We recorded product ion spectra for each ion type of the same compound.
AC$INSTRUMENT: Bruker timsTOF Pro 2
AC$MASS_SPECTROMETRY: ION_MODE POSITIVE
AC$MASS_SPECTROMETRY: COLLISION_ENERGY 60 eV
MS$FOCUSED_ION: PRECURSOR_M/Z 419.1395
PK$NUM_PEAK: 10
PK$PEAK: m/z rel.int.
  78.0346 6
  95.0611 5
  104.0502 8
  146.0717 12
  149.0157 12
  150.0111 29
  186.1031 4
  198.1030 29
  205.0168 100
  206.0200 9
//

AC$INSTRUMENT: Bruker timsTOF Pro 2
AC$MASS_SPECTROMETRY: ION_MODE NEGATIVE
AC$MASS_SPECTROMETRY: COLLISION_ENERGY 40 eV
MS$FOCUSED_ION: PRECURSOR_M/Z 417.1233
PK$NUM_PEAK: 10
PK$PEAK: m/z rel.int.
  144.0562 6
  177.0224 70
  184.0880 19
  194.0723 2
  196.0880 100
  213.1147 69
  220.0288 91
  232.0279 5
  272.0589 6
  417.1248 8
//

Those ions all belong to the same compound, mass 418.1322 from 419.1395 as [M+H]+, 418.1306 from 417.1233 as [M-H]-.
- Based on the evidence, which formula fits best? C22H19ClN6O
- Note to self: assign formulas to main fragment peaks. from the [M+H]+ precursor, 205.0168 C10H6ClN2O+; 198.1030 C12H12N3+; 186.1031 C11H12N3+; 146.0717 C8H8N3+; 78.0346 C5H4N+
- SMILES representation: O=C(c1cc(-c2ccccc2Cl)[nH]n1)N1CCCC1c1nc(-c2ccccc2)n[nH]1
